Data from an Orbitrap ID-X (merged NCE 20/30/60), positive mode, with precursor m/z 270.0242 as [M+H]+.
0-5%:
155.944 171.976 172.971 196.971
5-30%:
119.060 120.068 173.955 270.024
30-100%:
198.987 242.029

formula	C10H12BrN3O
fragments	242.029 C9H13BrN3+; 198.987 C7H8BrN2+; 155.944 C5H3BrN+; 120.068 C7H8N2+; 119.060 C7H7N2+
smiles	CC1C(=O)NCCN1c1ccc(Br)cn1
